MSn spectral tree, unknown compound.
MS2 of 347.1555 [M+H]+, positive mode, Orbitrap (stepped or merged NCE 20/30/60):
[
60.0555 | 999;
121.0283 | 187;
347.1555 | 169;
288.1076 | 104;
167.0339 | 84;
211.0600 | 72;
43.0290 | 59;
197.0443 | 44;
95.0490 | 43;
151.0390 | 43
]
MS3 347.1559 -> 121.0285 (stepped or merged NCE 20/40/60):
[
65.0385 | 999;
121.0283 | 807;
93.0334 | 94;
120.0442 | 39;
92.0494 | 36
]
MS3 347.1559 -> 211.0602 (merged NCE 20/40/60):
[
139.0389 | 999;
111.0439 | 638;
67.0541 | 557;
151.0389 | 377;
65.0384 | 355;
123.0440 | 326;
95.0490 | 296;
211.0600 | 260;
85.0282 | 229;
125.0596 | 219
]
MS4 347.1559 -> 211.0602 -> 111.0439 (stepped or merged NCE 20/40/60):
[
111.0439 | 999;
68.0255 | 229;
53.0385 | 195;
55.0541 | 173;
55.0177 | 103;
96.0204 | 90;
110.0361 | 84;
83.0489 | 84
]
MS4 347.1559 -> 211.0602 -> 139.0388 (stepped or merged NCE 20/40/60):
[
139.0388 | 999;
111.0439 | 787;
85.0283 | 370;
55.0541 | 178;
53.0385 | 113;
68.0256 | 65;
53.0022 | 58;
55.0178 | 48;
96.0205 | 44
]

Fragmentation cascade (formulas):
C13H23N4O7+ -(C6H18N4O5)-> C7H5O2+
C13H23N4O7+ -(C3H12N4O2)-> C10H11O5+ -(C4H4O3)-> C6H7O2+
C13H23N4O7+ -(C3H12N4O2)-> C10H11O5+ -(C3H4O2)-> C7H7O3+
FORMULA: C13H22N4O7
SMILES: NC(N)=NC1C=C(C(=O)O)OC(C(OC)C(O)CO)C1NC(C)=O
NAME: Laninamivir
